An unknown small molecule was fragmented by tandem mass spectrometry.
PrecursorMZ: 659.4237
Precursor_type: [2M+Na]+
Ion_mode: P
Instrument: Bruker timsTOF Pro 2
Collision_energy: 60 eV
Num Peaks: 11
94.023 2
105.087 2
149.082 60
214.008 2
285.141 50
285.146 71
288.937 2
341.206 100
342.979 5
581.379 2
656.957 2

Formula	C16H26N6O
Name	1-tert-butyl-N-[(4-ethyl-4H-1,2,4-triazol-3-yl)methyl]-5-(propan-2-yl)-1H-pyrazole-3-carboxamide
Smiles	c1(CNC(=O)c2cc(C(C)C)n(C(C)(C)C)n2)nncn1CC
